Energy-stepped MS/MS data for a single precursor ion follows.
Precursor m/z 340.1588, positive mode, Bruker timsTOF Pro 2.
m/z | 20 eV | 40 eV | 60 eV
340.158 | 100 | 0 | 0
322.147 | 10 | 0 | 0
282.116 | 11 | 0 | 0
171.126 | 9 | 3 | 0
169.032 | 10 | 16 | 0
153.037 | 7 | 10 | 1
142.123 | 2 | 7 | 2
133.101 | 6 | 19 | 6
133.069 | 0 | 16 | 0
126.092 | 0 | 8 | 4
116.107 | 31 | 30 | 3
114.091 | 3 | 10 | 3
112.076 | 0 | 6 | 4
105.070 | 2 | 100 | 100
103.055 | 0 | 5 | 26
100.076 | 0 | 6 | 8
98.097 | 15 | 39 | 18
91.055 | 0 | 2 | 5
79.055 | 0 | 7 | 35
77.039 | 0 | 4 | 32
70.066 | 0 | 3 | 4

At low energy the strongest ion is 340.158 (C17H26NO4S+), but at high energy 105.070 (C8H9+) outgrows it.
1. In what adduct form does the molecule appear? [M+H]+
2. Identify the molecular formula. C17H25NO4S
3. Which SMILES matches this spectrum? Cc1ccc(S(=O)(=O)C(C)C(=O)N2CC(C)OC(C)C2)cc1C
4. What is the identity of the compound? 2-(3,4-dimethylbenzenesulfonyl)-1-(2,6-dimethylmorpholin-4-yl)propan-1-one
